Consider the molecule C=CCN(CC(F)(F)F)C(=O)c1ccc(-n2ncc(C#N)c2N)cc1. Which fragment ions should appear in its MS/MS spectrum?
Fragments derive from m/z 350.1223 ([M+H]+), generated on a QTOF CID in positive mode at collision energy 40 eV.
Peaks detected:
156.056 / 42, 157.064 / 26, 183.070 / 28, 184.063 / 100, 211.062 / 77, 244.070 / 47, 308.076 / 17, 350.123 / 21
